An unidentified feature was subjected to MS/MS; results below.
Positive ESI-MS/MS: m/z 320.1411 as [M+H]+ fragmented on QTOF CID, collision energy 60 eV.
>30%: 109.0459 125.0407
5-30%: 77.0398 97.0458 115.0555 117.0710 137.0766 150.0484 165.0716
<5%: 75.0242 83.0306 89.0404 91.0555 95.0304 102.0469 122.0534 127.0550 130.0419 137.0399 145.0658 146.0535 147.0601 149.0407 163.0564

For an [M+H]+ ion, the uncharged species has mass 320.1411 - 1.0073 = 319.1338 Da.
Accurate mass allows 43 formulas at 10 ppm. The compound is C16H18FN3O3 (+1.9 ppm, 9 rings plus double bonds).
Identify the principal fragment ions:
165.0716 C10H10FO+, loss of C6H9N3O2
149.0407 C9H6FO+, loss of C7H13N3O2
137.0766 C9H10F+, loss of C7H9N3O3
125.0407 C7H6FO+, loss of C9H13N3O2
109.0459 C7H6F+, loss of C9H13N3O3; fluorobenzyl
97.0458 C6H6F+, loss of C10H13N3O3
95.0304 C6H4F+, loss of C10H15N3O3
Conclusion: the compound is Cc1noc(CCC(=O)NC2CCCOc3cc(F)ccc32)n1, formula C16H18FN3O3.
